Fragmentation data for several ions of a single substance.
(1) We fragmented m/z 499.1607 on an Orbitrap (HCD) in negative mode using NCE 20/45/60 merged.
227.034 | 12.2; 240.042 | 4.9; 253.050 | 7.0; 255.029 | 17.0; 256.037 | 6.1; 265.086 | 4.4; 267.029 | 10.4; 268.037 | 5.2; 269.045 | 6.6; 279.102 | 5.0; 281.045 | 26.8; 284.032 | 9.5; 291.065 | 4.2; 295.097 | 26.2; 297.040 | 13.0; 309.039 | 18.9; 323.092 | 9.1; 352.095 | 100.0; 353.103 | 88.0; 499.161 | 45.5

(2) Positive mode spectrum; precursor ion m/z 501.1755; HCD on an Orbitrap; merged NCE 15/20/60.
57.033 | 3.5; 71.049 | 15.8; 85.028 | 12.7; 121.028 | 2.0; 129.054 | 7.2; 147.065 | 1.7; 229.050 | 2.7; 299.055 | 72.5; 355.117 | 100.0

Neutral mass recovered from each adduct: 500.1680 from 499.1607 as [M-H]-; 500.1682 from 501.1755 as [M+H]+.
Which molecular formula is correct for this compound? C26H28O10. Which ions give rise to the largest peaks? from the [M+H]+ precursor, 355.117 C20H19O6+, 299.055 C16H11O6+, 129.054 C6H9O3+, 85.028 C4H5O2+, 71.049 C4H7O+. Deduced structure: CC(C)=CCc1c(O)cc(O)c2c(=O)c(OC3OC(C)C(O)C(O)C3O)c(-c3ccc(O)cc3)oc12. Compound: Baohuoside II. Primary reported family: Berberidaceae.
